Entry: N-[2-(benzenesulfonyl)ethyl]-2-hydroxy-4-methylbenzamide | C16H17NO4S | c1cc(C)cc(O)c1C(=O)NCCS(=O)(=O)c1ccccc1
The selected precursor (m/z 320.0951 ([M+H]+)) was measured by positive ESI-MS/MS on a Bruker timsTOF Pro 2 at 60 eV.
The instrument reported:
(77.039 100%) C6H5+ / (135.044 73%) C8H7O2+ / (107.049 71%) C7H7O+ / (79.055 28%) C6H7+ / (141.071 4%)
Collision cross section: 172.6
